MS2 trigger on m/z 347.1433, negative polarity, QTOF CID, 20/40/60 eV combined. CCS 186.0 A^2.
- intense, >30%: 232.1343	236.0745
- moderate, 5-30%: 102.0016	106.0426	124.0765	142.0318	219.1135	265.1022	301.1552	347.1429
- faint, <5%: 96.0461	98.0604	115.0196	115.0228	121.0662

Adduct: [M-H]-
Candidate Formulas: C18H24N2O3S (-0.5 ppm), C11H21FN8O2S (+3.9 ppm), C18H21FN2O4 (+5.9 ppm), C12H26F2N2O5S (-7.1 ppm); 66 CHNOPSFCl formulas within 10 ppm
Formula: C18H24N2O3S
Smiles: COc1ccc(CCNC(=O)C2CSCN2C(=O)C2CCC2)cc1
